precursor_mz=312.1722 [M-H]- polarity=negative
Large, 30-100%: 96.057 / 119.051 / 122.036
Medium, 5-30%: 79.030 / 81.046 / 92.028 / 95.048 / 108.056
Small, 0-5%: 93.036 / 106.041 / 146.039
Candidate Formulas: C9H25FN7O2P (+1.1 ppm), C18H23N3O2 (+1.4 ppm), C8H21F2N9O2 (+2.7 ppm), C15H27ClF3N (+3.4 ppm), C16H28NO3P (-3.8 ppm); 25 CHNOPSFCl formulas within 10 ppm
Formula: C18H23N3O2
Fragments: 122.036 C5H4N3O-, 119.051 C8H7O-, 108.056 C5H6N3-, 96.057 C4H6N3-, 81.046 C4H5N2-, 79.030 C4H3N2-
Rdbe: 9
Groups: amide, methoxy, benzene ring, pyrazole
Smiles: COc1cccc(CCC(=O)Nc2c(C)cnn2CC2CC2)c1
Instrument: Bruker timsTOF Pro 2
Collision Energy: 60 eV
Ccs: 176.9
